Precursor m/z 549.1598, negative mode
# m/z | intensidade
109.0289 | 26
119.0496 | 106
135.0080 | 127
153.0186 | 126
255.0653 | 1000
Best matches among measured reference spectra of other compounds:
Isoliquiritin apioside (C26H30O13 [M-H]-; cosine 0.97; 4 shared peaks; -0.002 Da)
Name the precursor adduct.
[M-H]-
Formula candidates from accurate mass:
C29H28F2N4OS2 (-0.3 ppm), C18H34Cl2F5N4O3P (+0.9 ppm), C26H30O13 (-2.8 ppm), C22H38Cl2F6S2 (-4.6 ppm); 316 CHNOPSFCl formulas within 5 ppm
Based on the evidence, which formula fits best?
C26H30O13
Key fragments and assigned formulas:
255.0653 C15H11O4-, 153.0186 C7H5O4-, 135.0080 C7H3O3-, 119.0496 C8H7O-
What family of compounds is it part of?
Phenylpropanoids and polyketides / Flavonoids
Classification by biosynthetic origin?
Shikimates and Phenylpropanoids > Flavonoids
Groups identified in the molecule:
ketone, phenol, alcohol, glycoside, benzene ring
SMILES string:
O=C(C=Cc1ccc(O)cc1)c1ccc(OC2OC(CO)C(O)C(O)C2OC2OCC(O)(CO)C2O)cc1O
Which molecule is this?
Licraside
Taxonomic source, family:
Fabaceae
Instrument:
Orbitrap ID-X
Which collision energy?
45% (normalized)
